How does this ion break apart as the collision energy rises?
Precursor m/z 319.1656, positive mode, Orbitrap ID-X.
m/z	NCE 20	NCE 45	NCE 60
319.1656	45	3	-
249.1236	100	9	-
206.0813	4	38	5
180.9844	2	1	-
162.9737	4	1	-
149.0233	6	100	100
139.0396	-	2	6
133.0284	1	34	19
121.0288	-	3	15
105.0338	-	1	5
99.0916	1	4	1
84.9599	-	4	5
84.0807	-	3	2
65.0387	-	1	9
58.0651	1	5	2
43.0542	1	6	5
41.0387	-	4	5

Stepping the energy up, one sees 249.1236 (C13H17N2O3+) lose its lead to 149.0233 (C8H5O3+).
1. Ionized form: [M+H]+
2. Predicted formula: C17H22N2O4
3. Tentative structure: CC(C)C(=O)N1CCCN(C(=O)c2cccc(C(=O)O)c2)CC1
